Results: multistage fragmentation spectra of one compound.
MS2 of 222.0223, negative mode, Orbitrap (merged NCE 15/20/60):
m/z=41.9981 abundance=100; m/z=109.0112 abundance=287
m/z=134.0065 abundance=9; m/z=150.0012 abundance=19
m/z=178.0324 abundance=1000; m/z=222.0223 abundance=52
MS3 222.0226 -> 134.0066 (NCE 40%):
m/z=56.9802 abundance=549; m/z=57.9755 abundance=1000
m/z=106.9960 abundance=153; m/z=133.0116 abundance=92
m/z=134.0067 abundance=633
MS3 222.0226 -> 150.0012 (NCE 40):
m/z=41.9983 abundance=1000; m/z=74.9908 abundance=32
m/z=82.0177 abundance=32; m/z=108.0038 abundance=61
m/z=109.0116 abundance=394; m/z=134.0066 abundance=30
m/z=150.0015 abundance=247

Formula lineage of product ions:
C10H8NO3S- -(C3H4O3)-> C7H4NS-
C10H8NO3S- -(C3H4O2)-> C7H4NOS-
Q: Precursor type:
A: [M-H]-
Q: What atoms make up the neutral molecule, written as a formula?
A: C10H9NO3S
Q: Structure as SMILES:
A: CC(C(=O)O)n1sc2ccccc2c1=O
